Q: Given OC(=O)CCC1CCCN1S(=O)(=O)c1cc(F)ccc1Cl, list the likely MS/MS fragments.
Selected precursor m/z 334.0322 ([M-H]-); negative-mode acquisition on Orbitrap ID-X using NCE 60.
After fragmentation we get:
SMALL PEAKS (≤ 5 %) at m/z 109.046 144.986.
MID-SIZE PEAKS (5–30 %) at m/z 61.988 95.030 108.025 128.991 158.992 192.953 207.964.
BIG PEAKS (> 30 %) at m/z 63.962 64.970 77.965 144.002.
